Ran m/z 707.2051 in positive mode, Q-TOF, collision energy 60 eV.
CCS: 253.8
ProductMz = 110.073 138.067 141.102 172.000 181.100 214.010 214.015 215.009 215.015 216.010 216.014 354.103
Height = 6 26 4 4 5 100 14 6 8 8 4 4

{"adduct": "[2M+H]+", "formula": "C14H19N5O2S2", "fragments": "214.010 C7H8N3OS2+; 172.000 C5H6N3S2+; 141.102 C7H13N2O+", "groups": "amide, thioether", "smiles": "CC(C)(C)c1cc(NC(=O)CSc2nnc(NC3CC3)s2)on1"}
